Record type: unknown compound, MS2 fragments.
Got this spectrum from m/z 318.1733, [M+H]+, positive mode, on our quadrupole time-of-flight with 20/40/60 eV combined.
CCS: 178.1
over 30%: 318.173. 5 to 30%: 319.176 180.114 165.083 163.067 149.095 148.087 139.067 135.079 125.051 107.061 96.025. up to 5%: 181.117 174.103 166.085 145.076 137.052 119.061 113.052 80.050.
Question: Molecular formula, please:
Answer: C16H20FN5O
Question: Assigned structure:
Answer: COCc1nc(C)cc(N2CCN(c3ncccc3F)CC2)n1
